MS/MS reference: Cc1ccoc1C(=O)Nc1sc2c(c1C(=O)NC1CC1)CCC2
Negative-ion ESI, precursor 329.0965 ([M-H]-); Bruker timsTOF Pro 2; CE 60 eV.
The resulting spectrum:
{"msms": [[81.0344, 11], [134.0079, 2], [135.0123, 3], [136.0232, 100], [137.0310, 78], [139.0213, 4], [148.0225, 4], [159.0552, 3], [161.0174, 5], [162.0250, 12], [164.0187, 4], [191.0289, 2]]}
